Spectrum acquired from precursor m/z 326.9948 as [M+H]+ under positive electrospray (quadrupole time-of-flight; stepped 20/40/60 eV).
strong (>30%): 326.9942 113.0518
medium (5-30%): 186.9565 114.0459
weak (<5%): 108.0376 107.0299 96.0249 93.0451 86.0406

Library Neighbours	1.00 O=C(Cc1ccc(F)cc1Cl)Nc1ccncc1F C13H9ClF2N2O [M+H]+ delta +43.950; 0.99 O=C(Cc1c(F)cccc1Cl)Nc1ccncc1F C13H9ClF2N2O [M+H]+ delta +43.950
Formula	C13H9BrF2N2O
Smiles	O=C(Cc1cc(Br)ccc1F)Nc1ccncc1F
